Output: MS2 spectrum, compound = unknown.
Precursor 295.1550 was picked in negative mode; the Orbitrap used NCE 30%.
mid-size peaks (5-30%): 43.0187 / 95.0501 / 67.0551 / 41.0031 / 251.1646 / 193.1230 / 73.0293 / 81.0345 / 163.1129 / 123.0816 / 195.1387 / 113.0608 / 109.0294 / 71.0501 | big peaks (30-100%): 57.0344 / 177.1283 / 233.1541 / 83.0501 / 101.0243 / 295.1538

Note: [M-H]- assumed; M = 295.1550 + 1.0073 = 296.1623 Da.
Against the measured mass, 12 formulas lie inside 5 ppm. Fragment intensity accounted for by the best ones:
C16H24O5 -0.3 ppm, 100%
C11H25ClN4O3 +2.6 ppm, 90%
C10H25N4O4P +3.2 ppm, 99%
C17H20N4O -4.8 ppm, 65%
C9H21FN6O4 +4.9 ppm, 79%
On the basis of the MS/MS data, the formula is C16H24O5 (-0.3 ppm; 5 rings and double bonds).
Assign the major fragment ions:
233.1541 C15H21O2-, loss of CH2O3
177.1283 C12H17O-, loss of C4H6O4
101.0243 C4H5O3-, loss of C12H18O2
95.0501 C6H7O-, loss of C10H16O4
83.0501 C5H7O-, loss of C11H16O4
57.0344 C3H5O-, loss of C13H18O4
43.0187 C2H3O-, loss of C14H20O4
Chemical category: Fatty acids and conjugates
Everything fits CC(=O)CCCC=CC1CC(O)CC1C(O)C=CC(=O)O, a C16H24O5 molecule.
